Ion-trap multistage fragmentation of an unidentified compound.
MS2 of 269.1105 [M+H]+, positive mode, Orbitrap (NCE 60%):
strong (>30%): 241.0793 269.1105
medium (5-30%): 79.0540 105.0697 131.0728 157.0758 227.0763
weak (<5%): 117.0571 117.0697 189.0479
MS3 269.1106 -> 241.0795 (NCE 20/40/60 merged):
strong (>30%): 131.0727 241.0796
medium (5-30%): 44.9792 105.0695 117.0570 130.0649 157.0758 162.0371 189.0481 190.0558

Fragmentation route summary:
C16H17N2S+ -(C2H4)-> C14H13N2S+
- Formula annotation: C16H16N2S
- Annotated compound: Pifithrin-Beta
- Which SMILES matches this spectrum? Cc1ccc(-c2cn3c4c(sc3n2)CCCC4)cc1
